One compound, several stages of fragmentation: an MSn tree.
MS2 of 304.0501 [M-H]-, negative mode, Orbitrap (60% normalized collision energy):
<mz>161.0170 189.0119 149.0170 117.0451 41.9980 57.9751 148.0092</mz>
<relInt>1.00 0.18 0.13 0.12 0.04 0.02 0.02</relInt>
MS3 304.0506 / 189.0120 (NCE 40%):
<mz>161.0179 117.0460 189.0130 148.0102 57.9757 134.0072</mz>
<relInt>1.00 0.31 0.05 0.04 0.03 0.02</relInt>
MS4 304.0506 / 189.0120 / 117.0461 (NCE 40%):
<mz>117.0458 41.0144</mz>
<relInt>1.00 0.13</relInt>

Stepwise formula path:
C12H10N5O3S-, minus C3H5N3O2 gives C9H5N2OS-, minus C2OS gives C7H5N2-
What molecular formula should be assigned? C12H11N5O3S. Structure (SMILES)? COc1nonc1NC(=O)CSc1nc2ccccc2[nH]1. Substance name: 2-(1H-benzimidazol-2-ylsulfanyl)-N-(4-methoxy-1,2,5-oxadiazol-3-yl)acetamide.
